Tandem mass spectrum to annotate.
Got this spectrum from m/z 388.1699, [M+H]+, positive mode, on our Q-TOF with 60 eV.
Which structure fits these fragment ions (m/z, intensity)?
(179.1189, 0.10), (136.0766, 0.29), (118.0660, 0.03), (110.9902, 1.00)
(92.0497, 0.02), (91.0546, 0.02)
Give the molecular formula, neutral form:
C20H25N3O3S
Propose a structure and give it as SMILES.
CC(C)C(NC(=O)c1cccs1)C(=O)N1CCN(c2ccccc2O)CC1
